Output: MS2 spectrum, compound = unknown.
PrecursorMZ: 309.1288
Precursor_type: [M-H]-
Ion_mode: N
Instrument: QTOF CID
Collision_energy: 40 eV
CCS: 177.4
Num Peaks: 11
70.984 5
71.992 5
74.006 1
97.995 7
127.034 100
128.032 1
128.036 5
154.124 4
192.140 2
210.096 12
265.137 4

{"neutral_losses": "CO2 (carbon dioxide) to 265.137", "formula": "C15H22N2O3S", "smiles": "C1C(C)CCCC1CC(=O)NCc1nc(C(=O)O)c(C)s1", "name": "5-methyl-2-{[2-(3-methylcyclohexyl)acetamido]methyl}-1,3-thiazole-4-carboxylic acid"}
